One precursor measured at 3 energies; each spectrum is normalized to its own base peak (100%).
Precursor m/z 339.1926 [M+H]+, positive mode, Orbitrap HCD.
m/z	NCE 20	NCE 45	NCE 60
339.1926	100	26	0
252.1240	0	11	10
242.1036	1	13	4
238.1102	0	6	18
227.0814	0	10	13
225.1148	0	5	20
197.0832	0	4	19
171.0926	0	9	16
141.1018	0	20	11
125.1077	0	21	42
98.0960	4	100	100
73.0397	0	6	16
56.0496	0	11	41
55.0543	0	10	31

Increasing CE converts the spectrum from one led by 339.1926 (C18H23N6O+) to one led by 98.0960 (C6H12N+).
{"formula": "C18H22N6O", "smiles": "Cc1cccc(Nc2nc3nonc3nc2N2CCC(C)CC2)c1C"}
